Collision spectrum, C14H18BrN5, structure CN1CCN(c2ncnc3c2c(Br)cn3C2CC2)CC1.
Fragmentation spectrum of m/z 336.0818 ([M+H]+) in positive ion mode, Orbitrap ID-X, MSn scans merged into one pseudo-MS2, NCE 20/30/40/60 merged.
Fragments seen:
Big peaks, 30-100%: [199.098 / 237.985 / 279.024]
Mid-size peaks, 5-30%: [84.081 / 159.066 / 238.993 / 336.082]
Small peaks, 0-5%: [44.049 / 142.040 / 156.055 / 157.063 / 160.074 / 173.082 / 174.090 / 185.082 / 200.106]
